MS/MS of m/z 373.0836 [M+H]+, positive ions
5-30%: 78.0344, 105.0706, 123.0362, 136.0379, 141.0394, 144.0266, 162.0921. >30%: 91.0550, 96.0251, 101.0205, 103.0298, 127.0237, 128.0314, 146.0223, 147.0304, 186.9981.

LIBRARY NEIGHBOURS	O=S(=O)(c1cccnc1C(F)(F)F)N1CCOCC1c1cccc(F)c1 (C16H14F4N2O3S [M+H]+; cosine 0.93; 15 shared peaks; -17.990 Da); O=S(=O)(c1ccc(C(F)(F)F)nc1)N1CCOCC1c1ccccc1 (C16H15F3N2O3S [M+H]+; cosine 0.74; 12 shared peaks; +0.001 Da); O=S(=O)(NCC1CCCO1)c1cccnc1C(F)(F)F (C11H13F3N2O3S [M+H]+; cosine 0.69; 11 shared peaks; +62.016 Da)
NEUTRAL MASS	372.0755
FORMULA	C16H15F3N2O3S
PRECURSOR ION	C16H16F3N2O3S+
FRAGMENTS	146.0223 C6H3F3N+; 78.0344 C5H4N+
SMILES	O=S(=O)(c1cccnc1C(F)(F)F)N1CCOCC1c1ccccc1
INSTRUMENT	Bruker timsTOF Pro 2
COLLISION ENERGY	60 eV
CCS	170.0
